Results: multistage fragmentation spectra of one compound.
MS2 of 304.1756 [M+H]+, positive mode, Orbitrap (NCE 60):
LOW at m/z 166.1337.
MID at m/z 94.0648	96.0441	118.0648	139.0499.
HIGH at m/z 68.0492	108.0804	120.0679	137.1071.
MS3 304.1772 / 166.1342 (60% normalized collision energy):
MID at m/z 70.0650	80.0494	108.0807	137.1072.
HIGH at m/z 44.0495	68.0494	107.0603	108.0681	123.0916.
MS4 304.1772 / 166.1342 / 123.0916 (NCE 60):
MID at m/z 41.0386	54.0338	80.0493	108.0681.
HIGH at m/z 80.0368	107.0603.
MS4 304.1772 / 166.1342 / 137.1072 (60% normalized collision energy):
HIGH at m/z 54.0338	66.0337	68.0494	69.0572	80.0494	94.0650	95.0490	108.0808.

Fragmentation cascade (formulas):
C15H22N5O2+, minus C6H6N2O2 gives C9H16N3+, minus C2H5N gives C7H11N2+
C15H22N5O2+, minus C6H6N2O2 gives C9H16N3+, minus CH3N gives C8H13N2+
Question: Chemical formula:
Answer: C15H21N5O2
Question: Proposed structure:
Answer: Cc1nc(NC(=O)N(C)Cc2cnc(C(C)C)nc2)oc1C
